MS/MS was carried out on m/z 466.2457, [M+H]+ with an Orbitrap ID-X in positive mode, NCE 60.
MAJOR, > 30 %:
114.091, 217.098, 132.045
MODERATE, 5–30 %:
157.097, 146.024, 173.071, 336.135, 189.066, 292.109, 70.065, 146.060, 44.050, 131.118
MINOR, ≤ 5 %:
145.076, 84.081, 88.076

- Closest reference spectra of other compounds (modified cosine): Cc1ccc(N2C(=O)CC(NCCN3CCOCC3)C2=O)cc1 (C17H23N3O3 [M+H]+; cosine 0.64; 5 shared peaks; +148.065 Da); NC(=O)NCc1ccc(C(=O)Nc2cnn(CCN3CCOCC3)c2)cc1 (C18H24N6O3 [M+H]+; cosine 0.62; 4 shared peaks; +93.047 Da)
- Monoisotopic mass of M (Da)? 465.2376
- Determine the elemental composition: C25H31N5O4
- Elemental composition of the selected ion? C25H32N5O4+
- Annotate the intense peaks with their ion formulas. 336.135 C19H18N3O3+; 217.098 C12H13N2O2+; 189.066 C10H9N2O2+; 173.071 C10H9N2O+; 157.097 C7H13N2O2+; 146.024 C8H4NO2+; 132.045 C8H6NO+; 114.091 C6H12NO+
- SMILES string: c1ccc(C=CC(=O)c2ccc(NC(=O)NCCN3CCOCC3)cc2)nc1N1CCOCC1
